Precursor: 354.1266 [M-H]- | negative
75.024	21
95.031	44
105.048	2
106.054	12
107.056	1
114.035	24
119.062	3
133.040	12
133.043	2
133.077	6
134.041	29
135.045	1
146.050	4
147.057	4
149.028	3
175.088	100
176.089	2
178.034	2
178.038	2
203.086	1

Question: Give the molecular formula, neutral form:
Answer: C19H18FN3O3
Question: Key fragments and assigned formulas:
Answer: 175.088 C10H11N2O-, 134.041 C8H5FN-, 95.031 C6H4F-
Question: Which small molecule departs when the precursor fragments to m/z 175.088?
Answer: C9H6FNO2
Question: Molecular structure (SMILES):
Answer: O=C(CNC(=O)c1cccc(F)c1)Nc1ccc(N2CCCC2=O)cc1
Question: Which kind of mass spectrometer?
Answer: Bruker timsTOF Pro 2
Question: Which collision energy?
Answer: 60 eV
Question: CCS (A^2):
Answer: 194.8
